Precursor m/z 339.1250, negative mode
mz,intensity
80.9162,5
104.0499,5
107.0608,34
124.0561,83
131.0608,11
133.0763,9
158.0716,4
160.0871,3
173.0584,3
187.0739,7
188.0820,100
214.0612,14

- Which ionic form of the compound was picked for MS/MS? [M-H]-
- Neutral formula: C18H17FN4O2
- What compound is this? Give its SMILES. C(=O)(Nc1ccc(C)c(F)c1)Nc1c(C)nc2cc(C)ccn2c1=O
- Instrument: Orbitrap ID-X
- CE: 60% (normalized)
